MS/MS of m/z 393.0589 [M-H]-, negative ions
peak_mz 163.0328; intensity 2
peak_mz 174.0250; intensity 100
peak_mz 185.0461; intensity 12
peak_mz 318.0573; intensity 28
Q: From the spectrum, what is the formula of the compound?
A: C18H14N6OS2
Q: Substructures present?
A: amide; thioether; benzene ring; thiazole
Q: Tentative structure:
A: CSc1nnnn1-c1ccc(C(=O)Nc2nc(-c3ccccc3)cs2)cc1
Q: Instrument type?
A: Orbitrap ID-X
Q: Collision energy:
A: 30% (normalized)
